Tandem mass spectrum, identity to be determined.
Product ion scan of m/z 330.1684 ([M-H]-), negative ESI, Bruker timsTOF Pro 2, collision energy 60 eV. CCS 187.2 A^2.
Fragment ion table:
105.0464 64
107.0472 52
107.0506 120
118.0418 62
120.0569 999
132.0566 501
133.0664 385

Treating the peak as [M-H]- leaves a neutral of 330.1684 + 1.0073 = 331.1757 Da.
Of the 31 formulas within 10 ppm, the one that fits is C15H21N7O2 (0.0 ppm, RDBE 9).
Working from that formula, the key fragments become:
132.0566 C7H6N3-, loss of C8H14N4O2
120.0569 C6H6N3-, loss of C9H14N4O2
118.0418 C6H4N3-, loss of C9H16N4O2
107.0472 C5H5N3-, loss of C10H15N4O2
105.0464 C6H5N2-, loss of C9H15N5O2
The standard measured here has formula C15H21N7O2 and structure CCn1cnnc1CNC(=O)Nc1ccc(N2CCOCC2)nc1.
